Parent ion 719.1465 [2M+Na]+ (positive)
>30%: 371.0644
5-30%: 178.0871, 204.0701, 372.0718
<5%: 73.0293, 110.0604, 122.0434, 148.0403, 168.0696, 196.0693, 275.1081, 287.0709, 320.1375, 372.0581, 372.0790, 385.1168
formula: C14H10F2N6O3
groups: amide, nitro, benzene ring, pyrazole, aryl fluoride
smiles: Cc1[nH]nc(C(=O)Nc2cc(-c3cccc(F)c3F)n[nH]2)c1[N+](=O)[O-]
instrument: Bruker timsTOF Pro 2
collision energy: 60 eV
ccs: 263.5
